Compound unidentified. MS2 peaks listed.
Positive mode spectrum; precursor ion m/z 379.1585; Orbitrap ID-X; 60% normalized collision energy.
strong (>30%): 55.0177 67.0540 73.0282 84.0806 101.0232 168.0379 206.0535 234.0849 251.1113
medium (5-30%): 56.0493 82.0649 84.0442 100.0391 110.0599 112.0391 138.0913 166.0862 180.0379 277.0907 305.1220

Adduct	[M+H]+
Formula	C15H21F3N4O4
Smiles	CCOC(=O)CCC(=O)N1CCC(n2nc(C(F)(F)F)n(C)c2=O)CC1
